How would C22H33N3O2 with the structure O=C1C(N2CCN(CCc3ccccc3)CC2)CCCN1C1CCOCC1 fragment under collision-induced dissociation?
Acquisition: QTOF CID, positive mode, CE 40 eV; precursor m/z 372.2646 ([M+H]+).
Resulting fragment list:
STRONG, above 30% of base peak	154.1231 [C9H16NO+]
MEDIUM, 5-30%	105.0703 [C8H9+]	110.0968 [C7H12N+]	243.1860 [C16H23N2+]	372.2646 [C22H34N3O2+]
WEAK, below 5%	70.0654 [C4H8N+]	84.0811 [C5H10N+]	97.0761 [C5H9N2+]	99.0918 [C5H11N2+]	148.1128 [C10H14N+]	156.1357	160.1123 [C11H14N+]	188.1307 [C12H16N2+]	191.1540 [C12H19N2+]	195.1491 [C11H19N2O+]	225.1603 [C12H21N2O2+]
CCS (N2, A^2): 190.0
